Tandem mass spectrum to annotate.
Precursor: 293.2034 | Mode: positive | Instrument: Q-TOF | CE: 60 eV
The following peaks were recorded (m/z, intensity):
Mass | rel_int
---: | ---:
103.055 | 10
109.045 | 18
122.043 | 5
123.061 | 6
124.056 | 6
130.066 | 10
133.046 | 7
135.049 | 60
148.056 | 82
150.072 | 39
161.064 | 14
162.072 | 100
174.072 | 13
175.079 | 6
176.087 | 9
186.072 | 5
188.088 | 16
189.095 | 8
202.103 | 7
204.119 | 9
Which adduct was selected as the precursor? [M+H]+
exact_mass_neutral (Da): 292.1951
Label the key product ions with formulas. 188.088 C12H11FN+, 174.072 C11H9FN+, 162.072 C10H9FN+, 161.064 C10H8FN+, 150.072 C9H9FN+, 148.056 C9H7FN+, 135.049 C8H6FN+, 109.045 C7H6F+
Which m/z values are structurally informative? 109.045 = fluorobenzyl
Molecular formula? C17H25FN2O
Sum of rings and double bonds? 6
Q: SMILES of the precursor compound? C=C(C)CNC(C)c1cc(F)ccc1N1CCC(O)CC1
